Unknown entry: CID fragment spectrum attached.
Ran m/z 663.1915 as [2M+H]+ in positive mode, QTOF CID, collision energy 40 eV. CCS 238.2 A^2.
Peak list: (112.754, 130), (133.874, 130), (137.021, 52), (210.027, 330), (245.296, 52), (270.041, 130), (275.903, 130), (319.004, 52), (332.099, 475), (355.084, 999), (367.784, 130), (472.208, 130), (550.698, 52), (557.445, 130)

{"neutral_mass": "331.0912", "precursor_ion": "C28H43N2O8S4+", "fragments": "332.099 C14H22NO4S2+; 210.027 C6H12NO3S2+", "formula": "C14H21NO4S2", "rdbe": "5", "groups": "methoxy; sulfonamide; benzene ring", "smiles": "COc1ccc(C)cc1S(=O)(=O)N1CCS(=O)CC(C)C1", "name": "4-(2-methoxy-5-methylbenzenesulfonyl)-6-methyl-1lambda4,4-thiazepan-1-one"}
